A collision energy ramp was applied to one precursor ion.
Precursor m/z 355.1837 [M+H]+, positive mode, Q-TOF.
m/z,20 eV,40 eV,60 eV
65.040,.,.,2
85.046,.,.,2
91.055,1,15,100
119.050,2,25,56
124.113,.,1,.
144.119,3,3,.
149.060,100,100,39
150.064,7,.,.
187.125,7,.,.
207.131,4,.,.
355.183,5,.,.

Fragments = 91.055 C7H7+
Formula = C18H24F2N2O3
Smiles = CC(NC(=O)NC(C)C1CCC(F)(F)CC1)c1ccc2c(c1)OCO2
